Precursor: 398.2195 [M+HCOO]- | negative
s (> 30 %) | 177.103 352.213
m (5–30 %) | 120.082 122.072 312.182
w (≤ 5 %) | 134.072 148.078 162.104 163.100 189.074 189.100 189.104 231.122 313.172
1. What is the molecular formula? C20H27N5O
2. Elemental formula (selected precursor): C21H28N5O3-
3. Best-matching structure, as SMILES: Cc1cc(C)cc(NC(=O)CN2CCCC(c3nncn3C3CC3)C2)c1
4. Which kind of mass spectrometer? Bruker timsTOF Pro 2
5. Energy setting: 40 eV
6. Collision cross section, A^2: 202.2
